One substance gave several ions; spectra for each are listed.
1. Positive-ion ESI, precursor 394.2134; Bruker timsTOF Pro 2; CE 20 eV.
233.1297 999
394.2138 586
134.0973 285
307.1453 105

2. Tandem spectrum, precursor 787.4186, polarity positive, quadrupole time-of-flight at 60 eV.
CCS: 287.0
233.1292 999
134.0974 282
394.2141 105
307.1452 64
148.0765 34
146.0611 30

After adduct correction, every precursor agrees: 393.2061 from 394.2134 as [M+H]+; 393.2057 from 787.4186 as [2M+H]+.
1. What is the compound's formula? C23H27N3O3
2. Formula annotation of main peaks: from the [M+H]+ precursor, 307.1453 C19H19N2O2+; 233.1297 C13H17N2O2+; 134.0973 C9H12N+
3. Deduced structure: Cc1c(NCC(=O)N2c3ccccc3CC2C)cccc1C(=O)N1CCOCC1
